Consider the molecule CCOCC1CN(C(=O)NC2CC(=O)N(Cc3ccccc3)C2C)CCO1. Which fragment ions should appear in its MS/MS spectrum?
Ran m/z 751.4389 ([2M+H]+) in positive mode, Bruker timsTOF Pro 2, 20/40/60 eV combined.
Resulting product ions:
91.055 6 | 128.071 2 | 146.118 17 | 172.097 3 | 188.107 48 | 231.114 4 | 376.224 100
Ion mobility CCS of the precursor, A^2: 269.2
